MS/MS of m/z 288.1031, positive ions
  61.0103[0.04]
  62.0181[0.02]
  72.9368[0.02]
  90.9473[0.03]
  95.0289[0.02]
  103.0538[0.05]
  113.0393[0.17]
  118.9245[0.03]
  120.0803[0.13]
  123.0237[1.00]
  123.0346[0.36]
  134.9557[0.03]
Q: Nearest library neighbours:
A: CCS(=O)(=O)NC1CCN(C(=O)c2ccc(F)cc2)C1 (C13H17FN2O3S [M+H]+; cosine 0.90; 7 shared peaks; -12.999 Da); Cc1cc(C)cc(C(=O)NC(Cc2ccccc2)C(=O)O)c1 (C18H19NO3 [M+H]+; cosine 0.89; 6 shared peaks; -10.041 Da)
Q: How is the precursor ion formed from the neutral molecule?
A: [M+H]+
Q: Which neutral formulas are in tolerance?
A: C16H14FNO3 (+0.2 ppm), C9H22NO5PS (+0.7 ppm), C11H18ClN5S (-4.6 ppm); 20 CHNOPSFCl formulas within 5 ppm
Q: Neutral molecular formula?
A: C16H14FNO3
Q: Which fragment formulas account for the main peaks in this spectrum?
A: 123.0237 C7H4FO+, 120.0803 C8H10N+, 103.0538 C8H7+
Q: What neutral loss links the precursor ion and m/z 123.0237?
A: C9H11NO2
Q: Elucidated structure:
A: C(c1ccccc1)C(NC(=O)c1ccc(F)cc1)C(=O)O
Q: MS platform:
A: Orbitrap ID-X
Q: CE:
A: NCE 60%
